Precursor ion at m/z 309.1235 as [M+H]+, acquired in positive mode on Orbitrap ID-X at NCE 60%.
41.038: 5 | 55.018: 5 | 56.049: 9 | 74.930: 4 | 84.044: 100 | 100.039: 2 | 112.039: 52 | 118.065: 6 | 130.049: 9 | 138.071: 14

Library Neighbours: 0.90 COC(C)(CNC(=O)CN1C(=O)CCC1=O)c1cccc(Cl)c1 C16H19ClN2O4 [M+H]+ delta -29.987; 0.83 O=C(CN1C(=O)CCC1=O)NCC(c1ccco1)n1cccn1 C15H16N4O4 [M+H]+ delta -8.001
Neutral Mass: 308.1172
Candidate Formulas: C8H14F2N8O3 (+1.7 ppm), C15H17FN2O4 (-3.3 ppm), C7H19ClF2N6O3 (-4.2 ppm); 24 CHNOPSFCl formulas within 5 ppm
Formula: C15H17FN2O4
Precursor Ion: C15H18FN2O4+
Fragments: 138.071 C8H9FN+; 118.065 C8H8N+; 112.039 C5H6NO2+; 84.044 C4H6NO+; 56.049 C3H6N+; 55.018 C3H3O+; 41.038 C3H5+
Groups: amide, imide, methoxy, benzene ring, aryl fluoride
Smiles: COC(CNC(=O)CN1C(=O)CCC1=O)c1cccc(F)c1
